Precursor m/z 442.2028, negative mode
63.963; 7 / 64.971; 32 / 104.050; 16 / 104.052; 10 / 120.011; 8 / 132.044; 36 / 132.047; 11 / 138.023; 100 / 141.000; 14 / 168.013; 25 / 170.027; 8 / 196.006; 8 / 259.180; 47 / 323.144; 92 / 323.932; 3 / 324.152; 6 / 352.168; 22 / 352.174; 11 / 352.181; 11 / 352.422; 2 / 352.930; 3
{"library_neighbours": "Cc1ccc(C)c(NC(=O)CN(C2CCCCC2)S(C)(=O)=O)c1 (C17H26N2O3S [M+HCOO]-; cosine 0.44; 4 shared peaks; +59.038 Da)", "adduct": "[M+HCOO]-", "candidate_formulas": "C27H27NO2 (+1.1 ppm), C19H31N3O4S (+2.7 ppm), C11H27F4N7O4 (-3.7 ppm), C21H29F2NO4 (-4.7 ppm); 66 CHNOPSFCl formulas within 10 ppm", "formula": "C19H31N3O4S", "smiles": "CCC1CCC(C)N(C(=O)NCc2ccccc2S(=O)(=O)N(C)CCO)C1", "instrument": "Bruker timsTOF Pro 2", "collision_energy": "40 eV", "ccs": "201.9"}
